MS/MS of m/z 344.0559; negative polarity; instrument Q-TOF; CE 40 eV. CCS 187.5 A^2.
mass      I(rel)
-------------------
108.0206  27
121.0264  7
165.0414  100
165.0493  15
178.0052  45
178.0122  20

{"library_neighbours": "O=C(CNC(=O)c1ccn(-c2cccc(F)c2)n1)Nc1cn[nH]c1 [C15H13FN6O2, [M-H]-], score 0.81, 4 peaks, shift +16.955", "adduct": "[M-H]-", "formula": "C15H12ClN5O3", "rdbe": "12", "smiles": "c1cc(Cl)cc(-c2cc(C(=O)Nc3ccn(CC(N)=O)n3)on2)c1"}
